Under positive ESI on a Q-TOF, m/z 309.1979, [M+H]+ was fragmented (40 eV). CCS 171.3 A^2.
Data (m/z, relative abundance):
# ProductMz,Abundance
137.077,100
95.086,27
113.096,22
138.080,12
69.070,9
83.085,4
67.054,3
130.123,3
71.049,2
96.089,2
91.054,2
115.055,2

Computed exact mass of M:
308.1900
Parent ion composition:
C17H26FN2O2+
Write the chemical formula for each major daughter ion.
137.077 C9H10F+; 113.096 C7H13O+; 95.086 C7H11+; 83.085 C6H11+; 69.070 C5H9+; 67.054 C5H7+
State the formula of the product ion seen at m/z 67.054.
C5H7+
Which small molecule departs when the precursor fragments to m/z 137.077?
C8H16N2O2
Do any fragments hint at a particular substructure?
91.054 = benzyl/tropylium
Deduce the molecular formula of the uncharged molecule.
C17H25FN2O2
Ring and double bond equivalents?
6
Present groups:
urea, benzene ring, aryl fluoride
Identify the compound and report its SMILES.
Cc1cc(CNC(=O)NC(C)C2CCOCC2)cc(C)c1F
